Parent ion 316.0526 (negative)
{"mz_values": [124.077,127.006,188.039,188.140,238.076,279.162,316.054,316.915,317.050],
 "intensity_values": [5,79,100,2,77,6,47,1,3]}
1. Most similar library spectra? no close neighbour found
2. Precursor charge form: [M-H]-
3. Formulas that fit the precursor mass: C10H18ClF2N3S2 (0.0 ppm), C12H16ClN3O3S (-0.7 ppm), C19H12NO2P (-2.2 ppm), C8H14F2N3O6P (+3.3 ppm), C13H14F2NO4P (-9.4 ppm); 69 CHNOPSFCl formulas within 10 ppm
4. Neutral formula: C12H16ClN3O3S
5. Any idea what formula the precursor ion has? C12H15ClN3O3S-
6. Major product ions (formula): 238.076 C11H13ClN3O-, 188.039 C7H10NO3S-, 127.006 C5H4ClN2-
7. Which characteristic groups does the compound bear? amide; sulfonamide; pyridine; piperidine; aryl chloride
8. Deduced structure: CS(=O)(=O)N1CCCCC1C(=O)Nc1ccc(Cl)cn1
9. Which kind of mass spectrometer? Bruker timsTOF Pro 2
10. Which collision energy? 20/40/60 eV combined
11. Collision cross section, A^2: 169.3
